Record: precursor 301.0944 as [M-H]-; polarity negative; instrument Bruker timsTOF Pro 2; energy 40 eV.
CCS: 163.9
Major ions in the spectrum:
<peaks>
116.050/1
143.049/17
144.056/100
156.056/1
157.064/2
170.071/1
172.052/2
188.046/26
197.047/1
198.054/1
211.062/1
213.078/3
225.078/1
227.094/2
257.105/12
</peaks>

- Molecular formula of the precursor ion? C14H13N4O4-
- Ion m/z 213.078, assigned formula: C11H9N4O-
- Anyone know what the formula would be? C14H14N4O4
- Which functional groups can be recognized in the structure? carboxylic acid; amide; benzene ring; morpholine
- Structure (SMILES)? O=C(O)C1COCCN1C(=O)c1cccc(-c2ncn[nH]2)c1
- Proper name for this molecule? 4-[3-(1H-1,2,4-triazol-5-yl)benzoyl]morpholine-3-carboxylic acid
